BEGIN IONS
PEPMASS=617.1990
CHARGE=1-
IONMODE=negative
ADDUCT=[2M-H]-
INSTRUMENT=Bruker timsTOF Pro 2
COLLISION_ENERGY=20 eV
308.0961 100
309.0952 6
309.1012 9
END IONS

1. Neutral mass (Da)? 309.1035
2. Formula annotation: C15H19NO4S
3. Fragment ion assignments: 308.0961 C15H18NO4S-
